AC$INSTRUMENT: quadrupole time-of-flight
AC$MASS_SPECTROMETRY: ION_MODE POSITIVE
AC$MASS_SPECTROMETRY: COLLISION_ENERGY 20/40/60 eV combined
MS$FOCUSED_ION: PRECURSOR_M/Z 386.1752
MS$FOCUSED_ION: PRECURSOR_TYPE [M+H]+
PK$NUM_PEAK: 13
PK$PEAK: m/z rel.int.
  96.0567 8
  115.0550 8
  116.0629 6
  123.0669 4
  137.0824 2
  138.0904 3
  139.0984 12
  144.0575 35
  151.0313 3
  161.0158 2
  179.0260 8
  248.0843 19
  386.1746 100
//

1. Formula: C20H24ClN5O
2. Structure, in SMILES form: CN(Cc1nccc(N)n1)C1CCN(C(=O)C2CC2c2cccc(Cl)c2)C1
3. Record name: 2-[({1-[2-(3-chlorophenyl)cyclopropanecarbonyl]pyrrolidin-3-yl}(methyl)amino)methyl]pyrimidin-4-amine
